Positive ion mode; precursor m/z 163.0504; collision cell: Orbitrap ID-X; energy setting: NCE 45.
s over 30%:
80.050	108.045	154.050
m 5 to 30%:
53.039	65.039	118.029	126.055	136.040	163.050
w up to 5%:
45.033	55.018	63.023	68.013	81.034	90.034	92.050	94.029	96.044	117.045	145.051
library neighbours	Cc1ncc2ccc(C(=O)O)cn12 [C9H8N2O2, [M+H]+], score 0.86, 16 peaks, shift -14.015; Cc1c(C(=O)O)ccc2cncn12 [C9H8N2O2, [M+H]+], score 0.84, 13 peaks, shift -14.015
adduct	[M+H]+
formula	C8H6N2O2
fragments	117.045 C7H5N2+
neutral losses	CH2O2 (formic acid (or H2O + CO)) to 117.045
smiles	O=C(O)c1ccc2cncn2c1
